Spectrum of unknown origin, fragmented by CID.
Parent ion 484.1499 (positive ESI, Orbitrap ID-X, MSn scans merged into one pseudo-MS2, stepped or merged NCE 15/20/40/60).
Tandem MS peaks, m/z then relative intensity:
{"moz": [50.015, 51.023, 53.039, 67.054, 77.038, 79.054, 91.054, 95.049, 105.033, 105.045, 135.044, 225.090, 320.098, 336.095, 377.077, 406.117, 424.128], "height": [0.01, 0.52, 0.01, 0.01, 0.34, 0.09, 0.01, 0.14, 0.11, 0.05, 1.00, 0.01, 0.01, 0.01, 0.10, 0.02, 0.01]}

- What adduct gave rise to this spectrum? [M+H]+
- Identify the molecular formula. C27H21N3O6
- Annotated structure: O=c1n(Cc2ccc3c(c2)OCO3)c(=O)c2oc3ccccc3c2n1CC(=O)NCc1ccccc1
